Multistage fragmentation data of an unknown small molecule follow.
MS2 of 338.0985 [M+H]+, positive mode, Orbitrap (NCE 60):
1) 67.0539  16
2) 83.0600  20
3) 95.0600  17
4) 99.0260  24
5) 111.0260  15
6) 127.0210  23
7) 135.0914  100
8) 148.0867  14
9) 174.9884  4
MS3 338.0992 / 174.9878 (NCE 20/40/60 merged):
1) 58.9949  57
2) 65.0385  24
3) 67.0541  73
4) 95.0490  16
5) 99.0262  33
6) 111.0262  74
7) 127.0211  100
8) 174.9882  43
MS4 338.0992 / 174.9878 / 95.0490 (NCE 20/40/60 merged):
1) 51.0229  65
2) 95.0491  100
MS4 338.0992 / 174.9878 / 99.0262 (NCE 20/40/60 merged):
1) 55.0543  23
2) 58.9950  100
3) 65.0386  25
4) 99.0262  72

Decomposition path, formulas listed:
C15H20N3O2S2+, minus C9H13N3 gives C6H7O2S2+, minus CO2S gives C5H7S+
formula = C15H19N3O2S2
smiles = Cc1cc(C)c(S(=O)(=O)N2CCC=C(c3cnn(C)c3)C2)s1
